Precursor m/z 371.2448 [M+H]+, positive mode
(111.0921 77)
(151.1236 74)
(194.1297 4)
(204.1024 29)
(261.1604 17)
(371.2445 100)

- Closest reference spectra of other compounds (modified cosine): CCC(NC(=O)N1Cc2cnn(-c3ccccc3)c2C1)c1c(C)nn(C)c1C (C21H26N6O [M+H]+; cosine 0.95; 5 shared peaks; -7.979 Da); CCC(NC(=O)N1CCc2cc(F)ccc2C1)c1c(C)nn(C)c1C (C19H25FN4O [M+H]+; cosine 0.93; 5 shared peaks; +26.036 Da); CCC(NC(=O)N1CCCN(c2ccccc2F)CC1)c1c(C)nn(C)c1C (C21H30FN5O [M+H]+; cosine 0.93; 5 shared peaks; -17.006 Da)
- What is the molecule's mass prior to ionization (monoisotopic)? 370.2369
- Candidate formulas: C18H31FN4O3 (-1.3 ppm), C21H30N4O2 (+1.7 ppm), C20H34O6 (+5.4 ppm), C11H34N10S2 (-9.2 ppm); 36 CHNOPSFCl formulas within 10 ppm
- Chemical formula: C21H30N4O2
- Annotated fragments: 204.1024 C12H14NO2+, 151.1236 C9H15N2+, 111.0921 C6H11N2+
- Structural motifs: methoxy; urea; benzene ring; pyrrolidine; pyrazole
- Proposed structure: CCC(NC(=O)N1CCC(c2ccc(OC)cc2)C1)c1c(C)nn(C)c1C
- Instrument: Bruker timsTOF Pro 2
- Which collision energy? 20 eV
- CCS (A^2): 183.2
